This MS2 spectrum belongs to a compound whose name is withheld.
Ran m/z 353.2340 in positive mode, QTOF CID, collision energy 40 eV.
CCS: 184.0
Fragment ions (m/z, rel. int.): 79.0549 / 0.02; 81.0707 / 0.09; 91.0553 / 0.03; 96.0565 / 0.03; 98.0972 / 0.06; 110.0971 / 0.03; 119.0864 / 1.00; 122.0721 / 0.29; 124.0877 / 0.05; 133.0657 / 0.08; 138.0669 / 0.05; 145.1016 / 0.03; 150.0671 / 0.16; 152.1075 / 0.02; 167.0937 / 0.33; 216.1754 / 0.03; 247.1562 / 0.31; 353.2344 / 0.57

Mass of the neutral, [M+H]+ basis: 353.2340 - 1.0073 = 352.2267 Da
There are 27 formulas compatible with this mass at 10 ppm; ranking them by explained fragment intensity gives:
C21H28N4O +1.2 ppm, 100%
C18H29FN4O2 -2.1 ppm, 100%
C18H32N4OS -8.4 ppm, 100%
Parsimony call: C21H28N4O (+1.2 ppm, RDBE 10) beats C18H29FN4O2, which covers the fragments equally but needs more heteroatom kinds.
Which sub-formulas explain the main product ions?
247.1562 C13H19N4O+, loss of C8H10
167.0937 C7H11N4O+, loss of C14H18
150.0671 C7H8N3O+, loss of C14H21N
138.0669 C6H8N3O+, loss of C15H21N
133.0657 C9H9O+, loss of C12H20N4
122.0721 C6H8N3+, loss of C15H21NO
119.0864 C9H11+, loss of C12H18N4O
98.0972 C6H12N+, loss of C15H17N3O
81.0707 C6H9+, loss of C15H20N4O
Our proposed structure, C1(CNC(=O)C2CCc3nncn3C2)(c2ccc(C)cc2C)CCCC1, matches the formula C21H28N4O.
